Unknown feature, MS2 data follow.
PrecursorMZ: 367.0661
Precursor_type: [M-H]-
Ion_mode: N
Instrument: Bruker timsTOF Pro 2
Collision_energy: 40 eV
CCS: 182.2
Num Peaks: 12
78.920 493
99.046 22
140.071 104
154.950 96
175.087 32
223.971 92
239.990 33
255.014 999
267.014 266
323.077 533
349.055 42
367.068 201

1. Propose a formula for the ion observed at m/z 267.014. C11H12BrN2O-
2. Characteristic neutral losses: CO2 (carbon dioxide) to 323.077
3. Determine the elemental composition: C16H21BrN2O3
4. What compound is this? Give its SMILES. CC(NC(=O)CN1CCCC(C(=O)O)C1)c1ccc(Br)cc1
5. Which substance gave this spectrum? 1-({[1-(4-bromophenyl)ethyl]carbamoyl}methyl)piperidine-3-carboxylic acid
